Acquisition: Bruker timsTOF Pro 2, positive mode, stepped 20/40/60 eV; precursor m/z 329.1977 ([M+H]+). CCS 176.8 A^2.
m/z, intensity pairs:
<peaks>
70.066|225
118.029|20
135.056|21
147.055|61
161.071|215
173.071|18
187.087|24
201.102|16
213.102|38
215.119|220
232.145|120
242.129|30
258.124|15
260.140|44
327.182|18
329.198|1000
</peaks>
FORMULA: C18H24N4O2
SMILES: O=C(NCC1CCCN(c2nccc3occc23)C1)C1CCCN1
NAME: N-[(1-{furo[3,2-c]pyridin-4-yl}piperidin-3-yl)methyl]pyrrolidine-2-carboxamide
